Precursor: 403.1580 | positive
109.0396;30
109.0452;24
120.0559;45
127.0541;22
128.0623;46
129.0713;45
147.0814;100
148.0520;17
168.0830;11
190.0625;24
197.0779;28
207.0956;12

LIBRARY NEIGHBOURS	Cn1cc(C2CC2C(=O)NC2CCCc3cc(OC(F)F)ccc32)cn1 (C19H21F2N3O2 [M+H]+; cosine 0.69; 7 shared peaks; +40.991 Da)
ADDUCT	[M+H]+
CANDIDATE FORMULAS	C20H20F2N4O3 (+0.9 ppm), C25H23ClN2O (+2.1 ppm), C16H31ClO7S (+7.0 ppm), C16H24FN4O5P (+9.7 ppm); 139 CHNOPSFCl formulas within 10 ppm
FORMULA	C20H20F2N4O3
FRAGMENTS	197.0779 C11H11F2O+; 127.0541 C10H7+; 120.0559 C6H6N3+; 109.0452 C7H6F+; 109.0396 C5H5N2O+
SMILES	Cc1oc(-c2cnn(C)c2)nc1C(=O)NC1CCCc2cc(OC(F)F)ccc21
INSTRUMENT	Bruker timsTOF Pro 2
COLLISION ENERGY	60 eV
CCS	277.9
